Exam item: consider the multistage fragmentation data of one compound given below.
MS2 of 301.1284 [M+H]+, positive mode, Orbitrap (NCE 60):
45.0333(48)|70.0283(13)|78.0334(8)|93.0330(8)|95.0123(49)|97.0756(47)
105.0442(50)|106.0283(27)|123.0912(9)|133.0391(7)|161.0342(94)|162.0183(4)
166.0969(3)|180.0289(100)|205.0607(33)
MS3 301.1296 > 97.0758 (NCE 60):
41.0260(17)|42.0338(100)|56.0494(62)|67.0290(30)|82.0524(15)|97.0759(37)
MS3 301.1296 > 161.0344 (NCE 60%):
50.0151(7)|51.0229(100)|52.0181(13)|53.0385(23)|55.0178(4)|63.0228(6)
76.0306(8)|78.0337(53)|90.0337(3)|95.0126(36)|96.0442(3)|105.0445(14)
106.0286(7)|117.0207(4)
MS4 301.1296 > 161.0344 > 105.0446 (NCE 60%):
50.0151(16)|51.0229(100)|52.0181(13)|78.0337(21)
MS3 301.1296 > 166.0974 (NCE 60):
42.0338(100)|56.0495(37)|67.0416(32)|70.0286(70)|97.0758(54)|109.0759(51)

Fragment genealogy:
C15H17N4O3+ -(C10H8N2O3)-> C5H9N2+
C15H17N4O3+ -(C7H12N2O)-> C8H5N2O2+ -(C2O2)-> C6H5N2+
C15H17N4O3+ -(C7H5NO2)-> C8H12N3O+
Question: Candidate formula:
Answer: C15H16N4O3
Question: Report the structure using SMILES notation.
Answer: Cc1cc(C)n(CCNC(=O)c2cc(-c3ccco3)on2)n1
